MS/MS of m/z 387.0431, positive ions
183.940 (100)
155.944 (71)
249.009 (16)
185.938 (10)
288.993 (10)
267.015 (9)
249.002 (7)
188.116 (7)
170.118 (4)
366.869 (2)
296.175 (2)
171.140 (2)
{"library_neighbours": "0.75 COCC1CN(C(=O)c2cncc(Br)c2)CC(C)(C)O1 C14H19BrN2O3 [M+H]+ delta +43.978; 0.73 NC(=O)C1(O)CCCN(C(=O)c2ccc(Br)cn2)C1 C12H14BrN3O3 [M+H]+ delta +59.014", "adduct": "[M+Na]+", "formula": "C15H17BrN4O2", "fragments": "288.993 C11H11BrN2NaO+, 249.002 C11H10BrN2+, 188.116 C9H15N3Na+, 183.940 C6H3BrNO+, 155.944 C5H3BrN+", "smiles": "CCc1nc(C2(NC(=O)c3ccc(Br)cn3)CCCC2)no1", "name": "5-bromo-N-[1-(5-ethyl-1,2,4-oxadiazol-3-yl)cyclopentyl]pyridine-2-carboxamide", "instrument": "Bruker timsTOF Pro 2", "collision_energy": "40 eV", "ccs": "190.4"}
